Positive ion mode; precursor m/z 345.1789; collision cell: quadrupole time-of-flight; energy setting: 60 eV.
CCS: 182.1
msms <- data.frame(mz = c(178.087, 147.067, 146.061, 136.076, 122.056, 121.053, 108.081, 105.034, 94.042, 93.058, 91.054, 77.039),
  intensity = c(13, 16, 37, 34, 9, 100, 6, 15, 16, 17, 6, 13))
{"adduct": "[M+H]+", "neutral_mass": "344.1712", "precursor_ion": "C17H24F3N2O2+", "fragments": "146.061 C9H8NO+, 121.053 C7H7NO+, 93.058 C6H7N+", "formula": "C17H23F3N2O2", "rdbe": "6", "groups": "amide, methoxy, secondary amine, benzene ring, trifluoromethyl", "smiles": "COc1ccc(CNC2CCCC(C(F)(F)F)C2)cc1NC(C)=O"}
